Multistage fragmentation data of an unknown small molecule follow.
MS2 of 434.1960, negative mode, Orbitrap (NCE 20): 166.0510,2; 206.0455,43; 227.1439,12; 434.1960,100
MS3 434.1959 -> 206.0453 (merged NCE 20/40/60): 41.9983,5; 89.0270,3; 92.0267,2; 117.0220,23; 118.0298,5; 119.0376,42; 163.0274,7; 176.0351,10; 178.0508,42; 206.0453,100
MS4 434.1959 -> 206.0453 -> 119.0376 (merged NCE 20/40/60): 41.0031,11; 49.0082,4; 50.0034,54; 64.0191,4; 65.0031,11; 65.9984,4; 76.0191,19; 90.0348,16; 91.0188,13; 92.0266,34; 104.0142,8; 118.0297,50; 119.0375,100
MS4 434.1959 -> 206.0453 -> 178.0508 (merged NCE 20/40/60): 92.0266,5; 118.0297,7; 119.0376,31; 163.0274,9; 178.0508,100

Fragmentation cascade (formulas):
C26H28NO5- -(C16H20O)-> C10H8NO4- -(C3H3O3)-> C7H5NO-
C26H28NO5- -(C16H20O)-> C10H8NO4- -(CO)-> C9H8NO3-
- What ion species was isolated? [M-H]-
- Assigned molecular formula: C26H29NO5
- Compound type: Benzenoids > Benzene and substituted derivatives > Benzoic acids and derivatives
- Can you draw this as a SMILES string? COC(=O)c1ccc(O)c(NC(=O)COc2ccc(C34CC5CC(CC(C5)C3)C4)cc2)c1
